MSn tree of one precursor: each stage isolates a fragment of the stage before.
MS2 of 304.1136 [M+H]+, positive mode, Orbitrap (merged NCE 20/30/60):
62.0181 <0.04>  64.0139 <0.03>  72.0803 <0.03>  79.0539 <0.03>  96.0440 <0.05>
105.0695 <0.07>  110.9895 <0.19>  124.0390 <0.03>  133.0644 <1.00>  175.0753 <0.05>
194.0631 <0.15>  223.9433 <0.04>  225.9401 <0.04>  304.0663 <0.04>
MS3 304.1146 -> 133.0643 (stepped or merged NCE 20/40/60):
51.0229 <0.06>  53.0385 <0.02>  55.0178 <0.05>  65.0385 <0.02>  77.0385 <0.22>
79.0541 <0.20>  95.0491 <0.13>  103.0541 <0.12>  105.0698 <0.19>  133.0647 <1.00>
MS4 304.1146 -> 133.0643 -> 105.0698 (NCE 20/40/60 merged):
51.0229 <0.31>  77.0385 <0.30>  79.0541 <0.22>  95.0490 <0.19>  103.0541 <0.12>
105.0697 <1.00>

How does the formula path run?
C17H16F2NO2+ -(C8H7F2NO)-> C9H9O+ -(CO)-> C8H9+
Q: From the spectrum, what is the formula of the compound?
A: C17H15F2NO2
Q: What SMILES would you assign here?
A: O=C(CCc1ccc2c(c1)CCO2)Nc1cc(F)ccc1F
